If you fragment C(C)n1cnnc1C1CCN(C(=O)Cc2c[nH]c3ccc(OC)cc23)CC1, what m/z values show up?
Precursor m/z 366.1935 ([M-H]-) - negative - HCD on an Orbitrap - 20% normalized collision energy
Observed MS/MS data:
{151.0983, 2}(C7H11N4-)  {338.1618, 2}(C18H20N5O2-)  {351.1696, 9}(C19H21N5O2-)  {366.1933, 100}(C20H24N5O2-)
